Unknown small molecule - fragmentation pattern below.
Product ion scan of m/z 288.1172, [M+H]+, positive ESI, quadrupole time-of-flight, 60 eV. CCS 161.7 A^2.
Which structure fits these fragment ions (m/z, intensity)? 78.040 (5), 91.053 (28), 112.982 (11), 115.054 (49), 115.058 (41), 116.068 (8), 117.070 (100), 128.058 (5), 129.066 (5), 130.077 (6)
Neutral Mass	287.1092
Precursor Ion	C15H18N3OS+
Fragments	130.077 C10H10+; 117.070 C9H9+; 115.054 C9H7+; 112.982 C3HN2OS+; 91.053 C7H7+
Diagnostic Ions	91.053 = benzyl/tropylium
Formula	C15H17N3OS
Rdbe	9
Groups	amide, benzene ring
Smiles	CC1CCCc2ccccc2C1NC(=O)c1cnsn1
